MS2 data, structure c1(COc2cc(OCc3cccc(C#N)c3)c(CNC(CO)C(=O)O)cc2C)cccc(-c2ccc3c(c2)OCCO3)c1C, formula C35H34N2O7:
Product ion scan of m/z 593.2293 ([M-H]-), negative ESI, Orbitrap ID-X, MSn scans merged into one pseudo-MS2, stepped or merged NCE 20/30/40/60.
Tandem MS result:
#MZ  height  assignment
41.003  16  C2HO-
65.039  2  C5H5-
68.998  2  C3HO2-
72.009  6  C2H2NO2-
107.050  3  C7H7O-
135.045  100  C8H7O2-
593.228  17  C35H33N2O7-
